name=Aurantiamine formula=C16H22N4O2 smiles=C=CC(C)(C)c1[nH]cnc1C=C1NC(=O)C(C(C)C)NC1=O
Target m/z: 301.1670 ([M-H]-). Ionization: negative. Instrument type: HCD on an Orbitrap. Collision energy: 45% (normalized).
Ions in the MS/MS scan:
strong (>30%): 41.9984 [CNO-] 189.0414 [C8H5N4O2-] 217.0724 [C10H9N4O2-] 232.0957 [C11H12N4O2-] 258.1110 [C13H14N4O2-] 301.1653
medium (5-30%): 153.0669 [C7H9N2O2-] 243.0877 [C12H11N4O2-]
